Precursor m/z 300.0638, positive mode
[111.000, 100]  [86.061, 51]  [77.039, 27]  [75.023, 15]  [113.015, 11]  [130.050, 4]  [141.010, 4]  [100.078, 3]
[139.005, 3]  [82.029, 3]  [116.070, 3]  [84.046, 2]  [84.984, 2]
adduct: [M+H]+
formula: C13H14ClNO5
diagnostic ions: 100.078 = methylene-morpholinium; 77.039 = phenyl
groups: carboxylic acid, amide, benzene ring, morpholine, aryl chloride
smiles: O=C(O)C1CN(C(=O)COc2ccccc2Cl)CCO1
instrument: Bruker timsTOF Pro 2
collision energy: 60 eV
ccs: 162.8
